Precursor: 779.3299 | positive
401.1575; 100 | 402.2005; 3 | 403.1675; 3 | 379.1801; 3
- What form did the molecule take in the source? [2M+Na]+
- What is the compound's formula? C21H22N4O3
- MS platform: Bruker timsTOF Pro 2
- Energy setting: 20 eV
- CCS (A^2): 273.5
